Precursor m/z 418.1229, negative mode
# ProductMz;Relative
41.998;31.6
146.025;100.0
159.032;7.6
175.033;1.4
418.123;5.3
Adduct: [M-H]-
What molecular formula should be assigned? C23H21N3O3S
Formula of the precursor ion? C23H20N3O3S-
Which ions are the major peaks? 159.032 C9H5NO2-, 146.025 C8H4NO2-, 41.998 CNO-
Structure, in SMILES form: CC(C)CC(C(=O)Nc1nc(-c2ccccc2)cs1)N1C(=O)c2ccccc2C1=O
Instrument: Orbitrap ID-X, MSn scans merged into one pseudo-MS2
Which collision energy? merged NCE 20/40/45/60
